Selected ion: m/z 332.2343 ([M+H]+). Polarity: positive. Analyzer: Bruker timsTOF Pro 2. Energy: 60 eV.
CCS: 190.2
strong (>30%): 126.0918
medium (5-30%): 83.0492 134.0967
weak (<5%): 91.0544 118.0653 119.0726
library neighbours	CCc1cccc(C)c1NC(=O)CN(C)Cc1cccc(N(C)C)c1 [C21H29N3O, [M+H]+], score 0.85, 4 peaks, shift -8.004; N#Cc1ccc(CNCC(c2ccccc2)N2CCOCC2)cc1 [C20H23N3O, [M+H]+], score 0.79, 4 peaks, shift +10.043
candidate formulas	C17H34NO3P (-1.8 ppm), C19H29N3O2 (+3.2 ppm), C12H26FN9O (+7.8 ppm); 13 CHNOPSFCl formulas within 10 ppm
formula	C19H29N3O2
fragments	134.0967 C9H12N+, 126.0918 C7H12NO+, 119.0726 C8H9N+, 118.0653 C8H8N+, 83.0492 C5H7O+
smiles	CCC1(C(=O)NCCN2CCN(c3cccc(C)c3)CC2)COC1
